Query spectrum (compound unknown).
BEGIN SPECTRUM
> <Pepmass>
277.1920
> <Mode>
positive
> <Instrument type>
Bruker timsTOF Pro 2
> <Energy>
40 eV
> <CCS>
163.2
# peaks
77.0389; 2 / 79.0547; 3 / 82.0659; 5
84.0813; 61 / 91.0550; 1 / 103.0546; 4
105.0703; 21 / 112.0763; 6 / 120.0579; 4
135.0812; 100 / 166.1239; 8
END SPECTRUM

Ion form [M+H]+; neutral M computed as 277.1920 - 1.0073 = 276.1847.
Filtering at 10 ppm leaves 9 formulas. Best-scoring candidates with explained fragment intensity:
C16H24N2O2 +3.4 ppm, 100%
C11H25ClN6 +6.5 ppm, 79%
C9H21FN8O +9.0 ppm, 40%
For C16H24N2O2, m/z 166.1239 corresponds to C10H16NO+; C11H25ClN6 offers no such fragment.
Fragment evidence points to C16H24N2O2; deviation +3.4 ppm, 6 rings plus double bonds.
Breaking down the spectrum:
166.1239 C10H16NO+, loss of C6H9NO
135.0812 C9H11O+, loss of C7H14N2O
112.0763 C6H10NO+, loss of C10H15NO
105.0703 C8H9+, loss of C8H16N2O2
84.0813 C5H10N+, loss of C11H15NO2
Give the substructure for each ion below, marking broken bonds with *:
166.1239 *N(C)CCc1ccccc1OC
135.0812 *CCc1ccccc1OC
112.0763 *C(=O)C1(C)CCNC1
105.0703 *CCc1ccccc1*
The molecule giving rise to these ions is COc1ccccc1CCN(C)C(=O)C1(C)CCNC1 (C16H24N2O2).
